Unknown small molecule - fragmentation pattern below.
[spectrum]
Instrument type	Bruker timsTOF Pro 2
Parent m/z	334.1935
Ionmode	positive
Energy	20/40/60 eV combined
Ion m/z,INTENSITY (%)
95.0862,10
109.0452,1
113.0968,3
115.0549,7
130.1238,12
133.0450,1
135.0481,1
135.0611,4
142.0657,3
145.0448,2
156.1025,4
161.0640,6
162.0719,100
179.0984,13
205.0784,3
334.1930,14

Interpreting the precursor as [M+H]+ gives M = 334.1935 - 1.0073, i.e. 333.1862 Da.
10 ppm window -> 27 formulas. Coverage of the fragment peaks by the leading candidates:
C18H24FN3O2 +2.9 ppm, 92%
C13H27N5O3S +8.3 ppm, 81%
C16H32NO2PS -8.7 ppm, 85%
C23H24FN -9.2 ppm, 79%
The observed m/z 109.0452 matches C7H6F+, which is contained in C18H24FN3O2 and absent from C16H32NO2PS.
We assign C18H24FN3O2, which fits the MS/MS peaks best (+2.9 ppm; RDBE = 8).
Fragment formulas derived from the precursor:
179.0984 C10H12FN2+, loss of C8H13NO2
162.0719 C10H9FN+, loss of C8H16N2O2
161.0640 C10H8FN+, loss of C8H17N2O2
156.1025 C8H14NO2+, loss of C10H11FN2
130.1238 C7H16NO+, loss of C11H9FN2O
113.0968 C7H13O+, loss of C11H12FN3O
95.0862 C7H11+, loss of C11H14FN3O2
Suggested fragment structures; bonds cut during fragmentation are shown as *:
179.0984 *NCCc1c[nH]c2ccc(F)cc12
162.0719 *CCc1c[nH]c2ccc(F)cc12
161.0640 *CCc1c[nH]c2ccc(F)cc12
156.1025 *C(=O)NCC1CCOC(C)C1
The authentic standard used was 3-[2-(5-fluoro-1H-indol-3-yl)ethyl]-1-[(2-methyloxan-4-yl)methyl]urea, C18H24FN3O2, SMILES CC1CC(CNC(=O)NCCc2c[nH]c3ccc(F)cc23)CCO1.
